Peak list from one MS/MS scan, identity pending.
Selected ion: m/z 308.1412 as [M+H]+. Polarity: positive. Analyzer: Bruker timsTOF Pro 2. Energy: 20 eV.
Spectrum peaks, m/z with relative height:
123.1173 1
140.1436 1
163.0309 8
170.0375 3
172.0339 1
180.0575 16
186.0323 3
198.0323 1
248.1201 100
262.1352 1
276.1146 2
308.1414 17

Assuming [M+H]+, subtracting the adduct gives 308.1412 - 1.0073 = 307.1339 Da for the neutral.
Mass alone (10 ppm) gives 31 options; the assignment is C15H18FN3O3, error +2.3 ppm, RDBE 8.
Going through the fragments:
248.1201 C13H15FN3O+, loss of C2H4O2
180.0575 C8H7FN3O+, loss of C7H12O2
163.0309 C8H4FN2O+, loss of C7H15NO2
Candidate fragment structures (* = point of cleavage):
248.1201 *C(NC(=O)c1nc2ccccn2c1F)C(C)(C)C
180.0575 *NC(=O)c1nc2ccccn2c1F
163.0309 *C(=O)c1nc2ccccn2c1F
Assigned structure COC(=O)C(NC(=O)c1nc2ccccn2c1F)C(C)(C)C; molecular formula C15H18FN3O3.
Stereochemistry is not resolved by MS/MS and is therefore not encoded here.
